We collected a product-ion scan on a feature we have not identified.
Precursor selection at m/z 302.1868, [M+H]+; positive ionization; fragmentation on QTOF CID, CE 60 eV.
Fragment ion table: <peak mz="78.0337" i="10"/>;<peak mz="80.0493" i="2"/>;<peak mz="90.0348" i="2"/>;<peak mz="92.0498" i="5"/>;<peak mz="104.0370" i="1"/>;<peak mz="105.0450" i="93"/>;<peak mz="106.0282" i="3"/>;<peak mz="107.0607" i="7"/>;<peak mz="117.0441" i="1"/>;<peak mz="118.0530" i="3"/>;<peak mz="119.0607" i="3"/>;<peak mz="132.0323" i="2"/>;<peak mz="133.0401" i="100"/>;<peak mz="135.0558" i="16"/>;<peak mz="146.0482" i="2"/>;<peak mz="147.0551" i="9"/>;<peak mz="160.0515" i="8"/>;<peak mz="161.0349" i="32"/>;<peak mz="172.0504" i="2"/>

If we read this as [M+H]+, the neutral should be 302.1868 - 1.0073 = 301.1795 Da.
Within 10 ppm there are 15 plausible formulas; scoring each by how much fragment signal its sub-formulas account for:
C17H23N3O2 +1.6 ppm, 92%
C12H24ClN7 +4.5 ppm, 51%
C10H20FN9O +6.8 ppm, 51%
C17H23N3O2 explains the most fragment signal, so it is taken as the formula (+1.6 ppm, 8 rings plus double bonds).
Main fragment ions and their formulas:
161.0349 C8H5N2O2+, loss of C9H19N
147.0551 C8H7N2O+, loss of C9H17NO
135.0558 C7H7N2O+, loss of C10H17NO
133.0401 C7H5N2O+, loss of C10H19NO
107.0607 C6H7N2+, loss of C11H17NO2
105.0450 C6H5N2+, loss of C11H19NO2
78.0337 C5H4N+, loss of C12H20N2O2
Give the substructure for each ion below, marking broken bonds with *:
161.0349 *Oc1nc2cc(C(*)=O)ccc2[nH]1
147.0551 *COc1nc2cc(*)ccc2[nH]1
135.0558 *Oc1nc2cc(*)ccc2[nH]1
133.0401 *Oc1nc2cc(*)ccc2[nH]1
Structure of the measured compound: N-(cyclopropylmethyl)-2-ethoxy-N-propyl-1H-1,3-benzodiazole-5-carboxamide, C17H23N3O2, CCCN(CC1CC1)C(=O)c1ccc2[nH]c(OCC)nc2c1.
